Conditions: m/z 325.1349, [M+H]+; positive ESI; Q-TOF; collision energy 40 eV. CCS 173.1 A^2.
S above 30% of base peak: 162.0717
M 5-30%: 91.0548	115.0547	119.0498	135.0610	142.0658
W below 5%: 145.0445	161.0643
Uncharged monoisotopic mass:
324.1274
Which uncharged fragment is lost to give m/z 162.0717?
C9H9NO2
Candidate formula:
C19H17FN2O2
What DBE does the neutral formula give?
12
Connectivity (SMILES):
c12ccc(F)cc1[nH]cc2CCNC(=O)C1COc2ccccc21
